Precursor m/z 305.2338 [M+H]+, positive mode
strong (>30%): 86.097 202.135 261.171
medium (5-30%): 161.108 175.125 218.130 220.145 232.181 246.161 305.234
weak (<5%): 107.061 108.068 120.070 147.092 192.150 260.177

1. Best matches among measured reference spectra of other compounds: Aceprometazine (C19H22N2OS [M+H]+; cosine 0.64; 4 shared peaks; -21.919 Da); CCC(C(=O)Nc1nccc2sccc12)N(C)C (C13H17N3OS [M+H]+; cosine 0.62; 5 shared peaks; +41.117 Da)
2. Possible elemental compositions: C17H28N4O (+0.7 ppm), C15H33N2O2P (-4.7 ppm), C10H25FN10 (+5.8 ppm), C17H33FOS (+9.6 ppm); 8 CHNOPSFCl formulas within 10 ppm
3. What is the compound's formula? C17H28N4O
4. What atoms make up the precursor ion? C17H29N4O+
5. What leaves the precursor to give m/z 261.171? C3H8
6. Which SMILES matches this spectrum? CCC(C(=O)NCC1CCN(c2ccncc2)CC1)N(C)C
7. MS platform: Bruker timsTOF Pro 2
8. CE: 40 eV
9. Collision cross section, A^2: 280.2
